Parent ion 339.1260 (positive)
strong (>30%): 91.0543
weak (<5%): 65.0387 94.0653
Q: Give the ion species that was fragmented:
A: [M+H]+
Q: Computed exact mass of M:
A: 338.1186
Q: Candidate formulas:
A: C20H19ClN2O (+0.4 ppm), C15H16F2N4O3 (-1.0 ppm), C18H23FOS2 (+3.8 ppm); 37 CHNOPSFCl formulas within 5 ppm
Q: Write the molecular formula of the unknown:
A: C20H19ClN2O
Q: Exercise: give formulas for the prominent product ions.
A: 94.0653 C6H8N+, 91.0543 C7H7+
Q: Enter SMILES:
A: Clc1cc(CNCc2cccnc2)ccc1OCc1ccccc1
Q: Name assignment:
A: N-[4-(benzyloxy)-3-chlorobenzyl]-N-(3-pyridinylmethyl)amine
Q: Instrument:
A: Orbitrap ID-X
Q: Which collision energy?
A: NCE 60
